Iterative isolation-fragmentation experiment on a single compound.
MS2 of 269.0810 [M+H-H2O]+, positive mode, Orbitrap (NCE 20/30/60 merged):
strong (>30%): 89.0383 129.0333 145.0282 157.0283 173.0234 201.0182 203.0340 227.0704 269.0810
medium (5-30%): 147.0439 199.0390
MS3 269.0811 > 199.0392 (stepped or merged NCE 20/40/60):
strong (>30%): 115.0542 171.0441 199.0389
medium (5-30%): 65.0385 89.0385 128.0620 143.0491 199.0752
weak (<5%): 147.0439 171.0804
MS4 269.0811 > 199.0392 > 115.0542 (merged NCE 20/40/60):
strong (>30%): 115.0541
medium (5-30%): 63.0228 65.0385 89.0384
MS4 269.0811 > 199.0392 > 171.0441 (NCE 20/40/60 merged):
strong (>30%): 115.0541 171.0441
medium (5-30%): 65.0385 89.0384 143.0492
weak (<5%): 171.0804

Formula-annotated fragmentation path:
C16H13O4+ -(C4H6O)-> C12H7O3+ -(CO)-> C11H7O2+
Formula: C16H14O5
Class: Furanocoumarins
Smiles: CC1(C)OC1COc1c2occc2cc2ccc(=O)oc12
Name: Heraclenin
